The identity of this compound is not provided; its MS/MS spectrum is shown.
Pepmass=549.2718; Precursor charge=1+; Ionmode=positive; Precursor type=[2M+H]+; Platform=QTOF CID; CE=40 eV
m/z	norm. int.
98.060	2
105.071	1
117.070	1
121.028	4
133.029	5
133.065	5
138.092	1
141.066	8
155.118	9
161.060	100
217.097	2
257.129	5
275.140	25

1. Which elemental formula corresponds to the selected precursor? C30H37N4O6+
2. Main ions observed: 275.140 C15H19N2O3+; 257.129 C15H17N2O2+; 161.060 C10H9O2+; 141.066 C6H9N2O2+; 133.065 C9H9O+; 133.029 C8H5O2+; 121.028 C7H5O2+
3. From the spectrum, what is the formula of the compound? C15H18N2O3
4. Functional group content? amide; lactam; benzene ring
5. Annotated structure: C=CCOc1ccccc1C(=O)NCC1CCC(=O)N1
